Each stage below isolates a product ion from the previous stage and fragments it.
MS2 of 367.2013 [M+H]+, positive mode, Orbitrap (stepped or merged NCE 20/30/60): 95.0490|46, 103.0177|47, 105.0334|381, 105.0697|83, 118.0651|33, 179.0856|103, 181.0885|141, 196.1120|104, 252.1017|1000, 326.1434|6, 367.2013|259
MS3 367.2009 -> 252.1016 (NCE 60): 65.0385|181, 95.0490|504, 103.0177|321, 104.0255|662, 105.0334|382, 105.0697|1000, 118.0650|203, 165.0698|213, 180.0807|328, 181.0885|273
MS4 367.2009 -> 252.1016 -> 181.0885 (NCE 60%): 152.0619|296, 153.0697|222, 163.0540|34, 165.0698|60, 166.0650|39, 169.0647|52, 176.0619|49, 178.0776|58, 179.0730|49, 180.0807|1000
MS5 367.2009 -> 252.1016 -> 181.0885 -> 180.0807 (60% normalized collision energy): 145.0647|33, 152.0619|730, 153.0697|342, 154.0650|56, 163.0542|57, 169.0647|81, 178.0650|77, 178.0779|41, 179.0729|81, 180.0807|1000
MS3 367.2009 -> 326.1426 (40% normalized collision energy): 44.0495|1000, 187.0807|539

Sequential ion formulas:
C22H27N2O3+ -(C6H13NO)-> C16H14NO2+ -(C3H3O2)-> C13H11N+ -(H)-> C13H10N+
C22H27N2O3+ -(H9O2)-> C22H18N2O+
Question: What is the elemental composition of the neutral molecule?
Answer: C22H26N2O3
Question: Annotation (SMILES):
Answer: COCC1CCN(C(=O)c2ccc(C(=O)NCc3cccc(C)c3)cc2)C1
